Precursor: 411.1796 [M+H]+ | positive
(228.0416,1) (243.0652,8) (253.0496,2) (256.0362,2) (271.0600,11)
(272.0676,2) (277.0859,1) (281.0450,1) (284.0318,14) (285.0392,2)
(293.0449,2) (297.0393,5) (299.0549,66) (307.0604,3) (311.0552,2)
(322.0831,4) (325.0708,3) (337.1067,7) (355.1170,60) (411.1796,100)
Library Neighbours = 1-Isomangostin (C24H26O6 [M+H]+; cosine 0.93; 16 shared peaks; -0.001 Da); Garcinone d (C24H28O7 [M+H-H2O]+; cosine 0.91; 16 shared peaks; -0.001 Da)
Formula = C24H26O6
Precursor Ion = C24H27O6+
Fragments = 355.1170 C20H19O6+; 299.0549 C16H11O6+; 284.0318 C15H8O6+
Smiles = COc1c(O)cc2oc3cc4c(c(O)c3c(=O)c2c1CC=C(C)C)CCC(C)(C)O4
Name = 3-isomangostin
Main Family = Clusiaceae
Instrument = Orbitrap ID-X
Collision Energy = stepped or merged NCE 20/45/60
